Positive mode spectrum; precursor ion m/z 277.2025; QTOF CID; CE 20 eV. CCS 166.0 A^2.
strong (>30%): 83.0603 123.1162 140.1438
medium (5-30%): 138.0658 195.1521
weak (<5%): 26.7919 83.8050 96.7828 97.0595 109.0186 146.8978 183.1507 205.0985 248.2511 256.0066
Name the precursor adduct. [M+H]+. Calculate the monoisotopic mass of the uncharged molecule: 276.1950. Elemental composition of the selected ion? C15H25N4O+. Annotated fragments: 140.1438 C9H18N+; 123.1162 C9H15+; 83.0603 C4H7N2+. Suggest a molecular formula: C15H24N4O. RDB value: 6. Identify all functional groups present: urea, pyrazole. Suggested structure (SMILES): Cc1n[nH]cc1CNC(=O)NC1CC1C1CCCCC1. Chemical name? 3-[(1R,2S)-2-cyclohexylcyclopropyl]-1-[(3-methyl-1H-pyrazol-4-yl)methyl]urea.
